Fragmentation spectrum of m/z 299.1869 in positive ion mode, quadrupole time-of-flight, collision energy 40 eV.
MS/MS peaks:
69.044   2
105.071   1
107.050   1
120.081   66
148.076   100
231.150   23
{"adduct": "[M+H]+", "precursor_ion": "C17H23N4O+", "fragments": "231.150 C14H19N2O+; 148.076 C9H10NO+; 120.081 C8H10N+", "formula": "C17H22N4O", "name": "4-{[2-(1H-imidazol-2-yl)piperidin-1-yl]methyl}-N-methylbenzamide", "smiles": "CNC(=O)c1ccc(CN2CCCCC2c2ncc[nH]2)cc1"}
